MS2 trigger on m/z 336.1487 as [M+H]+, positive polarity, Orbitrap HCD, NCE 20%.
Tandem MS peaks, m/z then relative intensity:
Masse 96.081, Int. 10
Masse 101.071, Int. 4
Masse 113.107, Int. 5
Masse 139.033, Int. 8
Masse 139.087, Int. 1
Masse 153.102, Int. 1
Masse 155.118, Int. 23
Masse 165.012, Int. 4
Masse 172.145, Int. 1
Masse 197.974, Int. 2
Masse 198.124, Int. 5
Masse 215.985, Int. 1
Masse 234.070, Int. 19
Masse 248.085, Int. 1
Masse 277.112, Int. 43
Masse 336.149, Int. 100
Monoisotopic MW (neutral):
335.1416
Formula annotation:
C15H21N5O2S
Q: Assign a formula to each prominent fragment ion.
277.112 C13H17N4OS+; 234.070 C11H12N3OS+; 155.118 C8H15N2O+
Propose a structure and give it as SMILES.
CNC(=O)CN1CCC(NC(=O)c2sc3nccn3c2C)CC1
